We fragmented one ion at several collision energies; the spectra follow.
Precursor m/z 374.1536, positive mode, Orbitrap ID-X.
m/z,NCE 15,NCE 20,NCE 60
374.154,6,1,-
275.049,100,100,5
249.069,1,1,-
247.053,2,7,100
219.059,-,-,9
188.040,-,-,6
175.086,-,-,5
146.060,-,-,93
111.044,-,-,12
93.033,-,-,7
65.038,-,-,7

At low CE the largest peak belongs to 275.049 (C13H11N2O3S+); by high CE, 247.053 (C12H11N2O2S+) is largest.
1. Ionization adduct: [M+H]+
2. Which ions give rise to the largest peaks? 275.049 C13H11N2O3S+, 247.053 C12H11N2O2S+
3. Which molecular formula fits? C19H23N3O3S
4. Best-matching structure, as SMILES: COc1ccccc1-n1ccnc(SCC(=O)NC2CCCCC2)c1=O
